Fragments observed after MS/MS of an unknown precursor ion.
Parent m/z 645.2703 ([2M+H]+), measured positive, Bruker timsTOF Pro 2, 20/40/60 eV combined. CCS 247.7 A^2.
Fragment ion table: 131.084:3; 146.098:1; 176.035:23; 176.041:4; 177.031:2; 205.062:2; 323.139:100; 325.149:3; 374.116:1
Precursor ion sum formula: C38H37N4O6+. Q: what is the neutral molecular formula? C19H18N2O3. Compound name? 3-methyl-7-(3-methyl-1,2,3,4-tetrahydroisoquinoline-2-carbonyl)-2,3-dihydro-1,3-benzoxazol-2-one. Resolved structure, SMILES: C(=O)(c1cccc2c1oc(=O)n2C)N1Cc2ccccc2CC1C.
